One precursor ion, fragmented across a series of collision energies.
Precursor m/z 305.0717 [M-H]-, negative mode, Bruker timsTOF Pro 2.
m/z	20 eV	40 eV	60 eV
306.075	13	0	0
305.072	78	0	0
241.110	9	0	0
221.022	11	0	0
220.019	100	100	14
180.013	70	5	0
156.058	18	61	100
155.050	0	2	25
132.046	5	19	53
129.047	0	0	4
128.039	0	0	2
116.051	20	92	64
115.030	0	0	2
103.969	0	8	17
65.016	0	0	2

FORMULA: C13H14N4O3S
SMILES: CCCc1nnc(NS(=O)(=O)c2cccc(C)c2C#N)o1
